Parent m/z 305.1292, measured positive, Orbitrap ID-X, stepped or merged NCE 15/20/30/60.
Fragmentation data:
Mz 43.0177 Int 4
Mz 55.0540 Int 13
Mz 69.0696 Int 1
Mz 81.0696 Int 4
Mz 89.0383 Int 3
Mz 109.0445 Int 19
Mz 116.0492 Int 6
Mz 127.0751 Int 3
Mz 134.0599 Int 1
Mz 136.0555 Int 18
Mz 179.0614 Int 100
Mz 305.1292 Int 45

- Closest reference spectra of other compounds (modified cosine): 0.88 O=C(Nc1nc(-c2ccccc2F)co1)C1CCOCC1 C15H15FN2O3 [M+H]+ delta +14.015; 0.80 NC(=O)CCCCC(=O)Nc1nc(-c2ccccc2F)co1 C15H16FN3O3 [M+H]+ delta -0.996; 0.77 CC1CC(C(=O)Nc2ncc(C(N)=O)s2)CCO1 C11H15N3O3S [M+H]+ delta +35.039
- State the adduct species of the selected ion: [M+H]+
- Formulas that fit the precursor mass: C12H16N8S (+0.2 ppm), C16H17FN2O3 (-1.3 ppm), C10H23Cl2FN4O (-4.5 ppm); 22 CHNOPSFCl formulas within 5 ppm
- what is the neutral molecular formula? C16H17FN2O3
- Interpreted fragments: 179.0614 C9H8FN2O+; 136.0555 C8H7FN+; 109.0445 C7H6F+
- Diagnostic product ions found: 109.0445 = fluorobenzyl
- Give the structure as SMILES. n1c(-c2ccccc2F)coc1NC(=O)C1CCOC(C)C1
